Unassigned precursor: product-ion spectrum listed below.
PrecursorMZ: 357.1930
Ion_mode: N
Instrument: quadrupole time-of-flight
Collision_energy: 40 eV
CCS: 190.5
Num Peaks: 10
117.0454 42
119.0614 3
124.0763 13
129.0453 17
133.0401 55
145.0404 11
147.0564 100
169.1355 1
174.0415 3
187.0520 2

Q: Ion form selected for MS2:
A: [M-H]-
Q: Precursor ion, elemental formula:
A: C19H25N4O3-
Q: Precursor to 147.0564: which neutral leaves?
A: C11H18N2O2
Q: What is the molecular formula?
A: C19H26N4O3
Q: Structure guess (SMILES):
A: CCCNC(=O)C1CCCN(CC(=O)N2CC(=O)Nc3ccccc32)C1
